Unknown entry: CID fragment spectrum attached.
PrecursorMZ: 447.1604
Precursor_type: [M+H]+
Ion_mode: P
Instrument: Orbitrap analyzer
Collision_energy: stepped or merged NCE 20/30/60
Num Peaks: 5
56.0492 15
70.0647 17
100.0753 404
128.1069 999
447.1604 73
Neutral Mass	446.1521
Precursor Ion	C22H25ClFN4O3+
Fragments	128.1069 C7H14NO+, 100.0753 C5H10NO+
Diagnostic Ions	100.0753 = methylene-morpholinium
Formula	C22H24ClFN4O3
Rdbe	12
Class	Benzodiazines
Groups	methoxy, tertiary amine, aniline nitrogen, benzene ring, morpholine, pyrimidine, aryl fluoride
Smiles	COc1cc2ncnc(Nc3ccc(F)c(Cl)c3)c2cc1OCCCN1CCOCC1
Name	Gefitinib
